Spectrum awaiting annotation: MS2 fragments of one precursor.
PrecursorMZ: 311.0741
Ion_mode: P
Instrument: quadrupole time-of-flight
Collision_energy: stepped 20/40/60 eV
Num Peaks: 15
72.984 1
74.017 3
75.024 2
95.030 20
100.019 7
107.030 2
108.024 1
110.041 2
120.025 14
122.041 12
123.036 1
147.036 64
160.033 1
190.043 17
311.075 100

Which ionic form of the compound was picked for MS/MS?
[M+H]+
Formula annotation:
C16H8F2N4O
Name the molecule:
9-fluoro-3-(4-fluorophenyl)-2H-[1,2,4]triazino[2,3-c]quinazolin-2-one
Inferred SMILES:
O=c1nc2c3ccc(F)cc3ncn2nc1-c1ccc(F)cc1
